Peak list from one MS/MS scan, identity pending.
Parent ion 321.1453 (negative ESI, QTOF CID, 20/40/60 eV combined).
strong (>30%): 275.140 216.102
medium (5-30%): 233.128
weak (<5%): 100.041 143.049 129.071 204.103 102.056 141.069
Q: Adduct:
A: [M+HCOO]-
Q: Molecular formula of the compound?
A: C15H20N2O3
Q: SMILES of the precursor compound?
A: CC(=O)N1CCc2ccccc2C1CC(=O)NCCO
Q: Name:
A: 2-(2-acetyl-1,2,3,4-tetrahydroisoquinolin-1-yl)-N-(2-hydroxyethyl)acetamide
